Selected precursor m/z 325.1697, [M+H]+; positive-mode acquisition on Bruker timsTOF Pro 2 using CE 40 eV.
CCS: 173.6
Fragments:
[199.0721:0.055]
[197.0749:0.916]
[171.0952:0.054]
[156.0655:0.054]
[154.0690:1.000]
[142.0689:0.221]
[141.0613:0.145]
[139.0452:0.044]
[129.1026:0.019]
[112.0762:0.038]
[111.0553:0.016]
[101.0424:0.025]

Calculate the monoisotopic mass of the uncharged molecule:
324.1620
Calculated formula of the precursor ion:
C15H25N4O2S+
Can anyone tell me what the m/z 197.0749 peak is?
C9H13N2OS+
Chemical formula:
C15H24N4O2S
Structural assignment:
CCc1nc(CCNC(=O)NC2CCC(=O)N(C)C2)sc1C
What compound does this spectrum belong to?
3-[2-(4-ethyl-5-methyl-1,3-thiazol-2-yl)ethyl]-1-(1-methyl-6-oxopiperidin-3-yl)urea
